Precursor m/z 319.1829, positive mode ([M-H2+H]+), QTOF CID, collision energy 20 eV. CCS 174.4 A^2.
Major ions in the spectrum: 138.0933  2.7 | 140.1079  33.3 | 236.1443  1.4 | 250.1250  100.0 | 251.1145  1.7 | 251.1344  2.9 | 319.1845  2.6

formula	C18H25FN2O2
smiles	CC(C)C1NCCC1C(=O)N1CCC(Oc2cccc(F)c2)C1
